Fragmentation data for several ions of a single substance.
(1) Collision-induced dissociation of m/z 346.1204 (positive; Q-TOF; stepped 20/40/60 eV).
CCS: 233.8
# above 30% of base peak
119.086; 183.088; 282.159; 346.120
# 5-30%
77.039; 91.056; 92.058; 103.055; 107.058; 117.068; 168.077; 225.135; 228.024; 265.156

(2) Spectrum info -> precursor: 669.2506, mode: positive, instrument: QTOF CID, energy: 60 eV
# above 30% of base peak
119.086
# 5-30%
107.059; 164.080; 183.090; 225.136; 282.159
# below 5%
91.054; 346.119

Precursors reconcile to 323.1312 from 346.1204 as [M+Na]+; 323.1307 from 669.2506 as [2M+Na]+.
Formula	C15H21N3O3S
Fragments	from the [2M+Na]+ precursor, 164.080 C6H11N3NaO+; 119.086 C9H11+; 91.054 C7H7+
Name	{5-[(2,6-dimethylphenyl)methanesulfonyl]-4-propyl-4H-1,2,4-triazol-3-yl}methanol
Smiles	C(CC)n1c(CO)nnc1S(=O)(=O)Cc1c(C)cccc1C
